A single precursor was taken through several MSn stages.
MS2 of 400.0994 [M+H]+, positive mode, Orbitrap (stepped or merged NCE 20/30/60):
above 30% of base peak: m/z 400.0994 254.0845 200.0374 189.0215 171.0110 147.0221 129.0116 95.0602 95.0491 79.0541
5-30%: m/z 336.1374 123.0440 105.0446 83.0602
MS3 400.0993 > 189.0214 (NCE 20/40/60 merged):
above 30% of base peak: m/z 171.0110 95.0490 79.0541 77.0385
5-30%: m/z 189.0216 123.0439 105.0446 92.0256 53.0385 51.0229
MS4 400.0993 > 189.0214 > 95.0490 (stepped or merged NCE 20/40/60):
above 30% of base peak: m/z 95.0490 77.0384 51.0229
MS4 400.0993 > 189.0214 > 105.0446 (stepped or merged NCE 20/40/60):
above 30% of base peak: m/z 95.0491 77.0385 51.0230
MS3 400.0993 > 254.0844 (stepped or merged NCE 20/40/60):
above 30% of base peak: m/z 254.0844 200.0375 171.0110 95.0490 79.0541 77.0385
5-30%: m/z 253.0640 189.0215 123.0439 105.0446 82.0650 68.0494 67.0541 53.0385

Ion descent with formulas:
C16H22N3O5S2+ -(C4H6N2O2S)-> C12H16NO3S+
Formula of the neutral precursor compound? C16H21N3O5S2. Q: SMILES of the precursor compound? COc1ccccc1S(=O)(=O)N1CCC(S(=O)(=O)c2nccn2C)CC1.
